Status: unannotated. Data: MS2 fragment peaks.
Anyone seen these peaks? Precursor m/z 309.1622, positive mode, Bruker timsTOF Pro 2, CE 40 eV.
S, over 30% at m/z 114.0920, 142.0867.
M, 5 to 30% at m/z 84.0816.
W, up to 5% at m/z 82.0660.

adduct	[M+H]+
formula	C16H21FN2O3
name	methyl 1-{2-[(3-fluoro-4-methylphenyl)carbamoyl]ethyl}pyrrolidine-2-carboxylate
smiles	COC(=O)C1CCCN1CCC(=O)Nc1ccc(C)c(F)c1
